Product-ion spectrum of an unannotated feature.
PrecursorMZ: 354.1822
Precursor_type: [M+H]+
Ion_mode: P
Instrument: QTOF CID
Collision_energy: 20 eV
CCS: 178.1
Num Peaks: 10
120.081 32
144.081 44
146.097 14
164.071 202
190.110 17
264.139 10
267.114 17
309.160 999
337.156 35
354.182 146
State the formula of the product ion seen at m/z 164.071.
C9H10NO2+
MolecularFormula:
C20H23N3O3
Ring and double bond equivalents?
11
Groups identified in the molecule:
amide, aniline nitrogen, benzene ring
Putative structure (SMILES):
CC1CC(C(N)=O)c2ccccc2N1Cc1cccc(OCC(N)=O)c1
